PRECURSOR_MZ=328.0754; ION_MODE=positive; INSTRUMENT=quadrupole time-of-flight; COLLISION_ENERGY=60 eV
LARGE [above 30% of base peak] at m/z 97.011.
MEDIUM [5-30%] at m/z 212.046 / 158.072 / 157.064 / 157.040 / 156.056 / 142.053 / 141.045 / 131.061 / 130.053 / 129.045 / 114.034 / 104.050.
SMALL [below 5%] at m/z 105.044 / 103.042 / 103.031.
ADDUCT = [M+H]+
FORMULA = C16H13N3O3S
FRAGMENTS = 156.056 C9H6N3+; 141.045 C9H5N2+; 97.011 C5H5S+
RDBE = 12
NAME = 1-{4-[2-(thiophen-2-yl)acetamido]phenyl}-1H-pyrazole-3-carboxylic acid
SMILES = c1(C(=O)O)ccn(-c2ccc(NC(=O)Cc3cccs3)cc2)n1
